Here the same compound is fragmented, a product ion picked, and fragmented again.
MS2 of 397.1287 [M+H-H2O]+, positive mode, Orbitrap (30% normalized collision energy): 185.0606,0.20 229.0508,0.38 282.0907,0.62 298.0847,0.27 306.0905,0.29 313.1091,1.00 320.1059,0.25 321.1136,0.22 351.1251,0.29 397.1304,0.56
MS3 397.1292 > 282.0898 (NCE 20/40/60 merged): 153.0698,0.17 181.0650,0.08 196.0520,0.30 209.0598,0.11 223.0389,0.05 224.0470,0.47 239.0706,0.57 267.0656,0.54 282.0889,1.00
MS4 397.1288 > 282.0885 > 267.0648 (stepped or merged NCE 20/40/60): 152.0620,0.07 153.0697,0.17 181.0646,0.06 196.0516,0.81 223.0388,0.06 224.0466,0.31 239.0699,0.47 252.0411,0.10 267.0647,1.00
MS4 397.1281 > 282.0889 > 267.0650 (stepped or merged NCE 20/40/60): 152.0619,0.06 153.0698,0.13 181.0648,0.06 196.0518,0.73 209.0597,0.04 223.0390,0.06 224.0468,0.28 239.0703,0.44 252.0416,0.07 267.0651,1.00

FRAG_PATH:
C22H21O7+ -(C5H7O3)-> C17H14O4+ -(CH3)-> C16H11O4+
C22H21O7+ -(C5H7O3)-> C17H14O4+ -(CH3)-> C16H11O4+
Formula:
C22H22O8
Natural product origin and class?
Shikimates and Phenylpropanoids > Lignans
What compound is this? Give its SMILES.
COc1cc(C2c3cc4c(cc3C(O)C3COC(=O)C23)OCO4)cc(OC)c1OC
Chemical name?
(-)-epipodophyllotoxin
Reported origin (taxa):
Sinopodophyllum hexandrum, Podophyllum peltatum, Dysosma pleiantha, among others
